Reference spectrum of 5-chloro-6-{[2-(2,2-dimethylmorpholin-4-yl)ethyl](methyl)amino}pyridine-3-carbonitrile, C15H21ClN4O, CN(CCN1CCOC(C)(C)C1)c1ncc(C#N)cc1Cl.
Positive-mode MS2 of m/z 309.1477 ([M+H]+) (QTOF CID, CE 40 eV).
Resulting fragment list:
Abundant, above 30% of base peak: m/z 194.0484 [C9H9ClN3+]
Less abundant, 5-30%: m/z 142.1232 [C8H16NO+] 153.0218 [C7H6ClN2+] 178.0171 [C8H5ClN3+] 179.0247
Low abundance, below 5%: m/z 166.0175 [C7H5ClN3+]
